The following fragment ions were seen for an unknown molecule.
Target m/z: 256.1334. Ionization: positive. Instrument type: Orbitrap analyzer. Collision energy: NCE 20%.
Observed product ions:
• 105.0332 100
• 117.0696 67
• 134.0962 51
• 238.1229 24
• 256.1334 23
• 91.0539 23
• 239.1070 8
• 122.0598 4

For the [M+H]+ case the neutral comes to 256.1334 - 1.0073 = 255.1261 Da.
Accurate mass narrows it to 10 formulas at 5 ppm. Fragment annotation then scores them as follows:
C16H17NO2 +0.8 ppm, 100%
C6H15F2N7O2 +2.3 ppm, 100%
C13H18FNO3 -3.7 ppm, 100%
Candidate C16H17NO2 preferred (+0.8 ppm, RDBE 9); candidates such as C6H15F2N7O2 achieve the same coverage only with more heteroatom kinds.
Observed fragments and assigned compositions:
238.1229 C16H16NO+, loss of water (H2O)
134.0962 C9H12N+, loss of C7H6O2
117.0696 C9H9+, loss of C7H9NO2
105.0332 C7H5O+, loss of C9H13NO; benzoyl
91.0539 C7H7+, loss of C9H11NO2; benzyl/tropylium
Bond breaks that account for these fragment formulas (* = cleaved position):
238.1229 *CC(Cc1ccccc1)NC(=O)c1ccccc1
134.0962 *CC(Cc1ccccc1)N*
117.0696 *CC(*)Cc1ccccc1
105.0332 *C(=O)c1ccccc1
Best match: N-benzoylphenylalaninol (C16H17NO2), SMILES C(CO)(Cc1ccccc1)NC(=O)c1ccccc1
Compound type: Benzene and substituted derivatives / Phenethylamines
